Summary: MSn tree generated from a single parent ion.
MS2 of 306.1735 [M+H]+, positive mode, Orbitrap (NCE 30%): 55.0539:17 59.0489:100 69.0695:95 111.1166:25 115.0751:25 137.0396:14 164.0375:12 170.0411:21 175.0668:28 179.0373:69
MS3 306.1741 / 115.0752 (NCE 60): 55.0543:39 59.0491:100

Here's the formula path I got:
C14H28NO4S+, minus C8H17NO2S gives C6H11O2+
FORMULA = C14H27NO4S
SMILES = COC(=O)C(C)(C)CS(=O)(=O)N1CC(C)CCCC1C
